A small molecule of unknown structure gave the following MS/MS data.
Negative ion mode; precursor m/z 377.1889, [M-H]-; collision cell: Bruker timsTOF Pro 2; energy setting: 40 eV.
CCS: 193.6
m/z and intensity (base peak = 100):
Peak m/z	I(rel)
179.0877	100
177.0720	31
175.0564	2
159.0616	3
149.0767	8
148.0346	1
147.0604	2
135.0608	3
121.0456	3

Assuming [M-H]-, subtracting the adduct gives 377.1889 + 1.0073 = 378.1962 Da for the neutral.
The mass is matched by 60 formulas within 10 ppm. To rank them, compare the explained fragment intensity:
C21H23FN6 -1.7 ppm, 99%
C20H27FN2O4 +1.8 ppm, 99%
C18H24F2N6O -4.7 ppm, 99%
Fragment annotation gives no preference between C20H27FN2O4 and C21H23FN6; C20H27FN2O4 is the formula (+1.8 ppm, RDBE 8).
Formulas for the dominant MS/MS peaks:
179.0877 C11H12FO-, loss of C9H14N2O3
177.0720 C11H10FO-, loss of C9H16N2O3
149.0767 C10H10F-, loss of C10H16N2O4
135.0608 C9H8F-, loss of C11H18N2O4
Cleavage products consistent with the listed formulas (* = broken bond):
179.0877 *C1(c2cccc(F)c2)CCOCC1
177.0720 *C1(c2cccc(F)c2)CCOCC1
All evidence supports C20H27FN2O4 with the connectivity CCOC(=O)N1CCC(NC(=O)C2(c3cccc(F)c3)CCOCC2)CC1.
